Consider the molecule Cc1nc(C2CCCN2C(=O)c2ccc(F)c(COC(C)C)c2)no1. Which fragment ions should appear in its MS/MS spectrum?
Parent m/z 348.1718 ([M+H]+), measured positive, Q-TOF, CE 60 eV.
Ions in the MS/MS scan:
177.046, 4; 153.035, 4; 137.041, 50; 136.033, 7; 109.046, 100; 107.030, 41; 89.039, 3; 83.030, 20; 81.014, 3
Collision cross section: 183.6
